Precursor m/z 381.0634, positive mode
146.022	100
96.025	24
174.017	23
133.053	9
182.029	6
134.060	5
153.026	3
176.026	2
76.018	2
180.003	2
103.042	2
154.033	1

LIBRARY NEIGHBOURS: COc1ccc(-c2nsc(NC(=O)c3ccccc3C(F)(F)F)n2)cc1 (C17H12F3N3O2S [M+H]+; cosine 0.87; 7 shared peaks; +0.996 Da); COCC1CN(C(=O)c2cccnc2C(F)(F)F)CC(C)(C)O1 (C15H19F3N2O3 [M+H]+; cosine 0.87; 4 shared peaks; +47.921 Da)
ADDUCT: [M+H]+
CANDIDATE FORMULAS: C16H11F3N4O2S (+1.7 ppm), C15H19Cl2FN2O2S (+8.7 ppm), C15H10F6N2O3 (-9.0 ppm); 192 CHNOPSFCl formulas within 10 ppm
FORMULA: C16H11F3N4O2S
FRAGMENTS: 174.017 C7H3F3NO+; 153.026 C7H3F2N2+; 146.022 C6H3F3N+
SMILES: COc1ccc(-c2nsc(NC(=O)c3cccnc3C(F)(F)F)n2)cc1
INSTRUMENT: Bruker timsTOF Pro 2
COLLISION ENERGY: 60 eV
CCS: 182.0
